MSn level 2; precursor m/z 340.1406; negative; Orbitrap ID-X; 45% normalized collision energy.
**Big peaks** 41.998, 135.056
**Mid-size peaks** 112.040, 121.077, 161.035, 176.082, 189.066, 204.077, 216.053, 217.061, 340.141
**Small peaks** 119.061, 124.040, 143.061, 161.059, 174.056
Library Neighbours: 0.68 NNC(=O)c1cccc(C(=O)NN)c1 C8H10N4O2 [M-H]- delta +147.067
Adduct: [M-H]-
Candidate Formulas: C13H24FNO8 (-2.1 ppm), C17H19N5O3 (-2.7 ppm), C14H28FNO3S2 (-4.7 ppm); 22 CHNOPSFCl formulas within 5 ppm
Formula: C17H19N5O3
Fragments: 217.061 C11H9N2O3-; 204.077 C10H10N3O2-; 189.066 C10H9N2O2-; 161.035 C8H5N2O2-; 135.056 C7H7N2O-; 121.077 C7H9N2-; 112.040 C5H6NO2-; 41.998 CNO-
Diagnostic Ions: 41.998 = cyanate
Smiles: CN1C(=O)CC(C(=O)Nc2cccc(C(N)=O)c2)C1c1ccnn1C
